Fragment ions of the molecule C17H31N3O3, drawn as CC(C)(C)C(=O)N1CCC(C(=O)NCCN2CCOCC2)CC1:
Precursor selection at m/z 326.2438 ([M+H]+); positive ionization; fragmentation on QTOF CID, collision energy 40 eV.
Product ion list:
| m/z | rel. int. |
|---|---|
| 326.2449 | 175 |
| 242.1864 | 108 |
| 239.1764 | 976 |
| 155.1187 | 984 |
| 153.1026 | 164 |
| 138.0915 | 44 |
| 136.0764 | 26 |
| 131.1186 | 98 |
| 114.0923 | 999 |
| 112.0766 | 828 |
| 94.0661 | 119 |
| 88.0771 | 51 |
| 84.0817 | 44 |
| 82.0661 | 71 |
Collision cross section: 172.1
